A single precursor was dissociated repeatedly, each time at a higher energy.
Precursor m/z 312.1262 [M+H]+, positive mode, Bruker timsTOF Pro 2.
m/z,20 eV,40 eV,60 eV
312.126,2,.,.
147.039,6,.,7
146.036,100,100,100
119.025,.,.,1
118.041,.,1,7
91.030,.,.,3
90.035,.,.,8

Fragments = 146.036 C7H4N3O+
Formula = C16H14FN5O
Smiles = O=C(Nc1c(F)cccc1NC1CC1)c1cnn2ncccc12
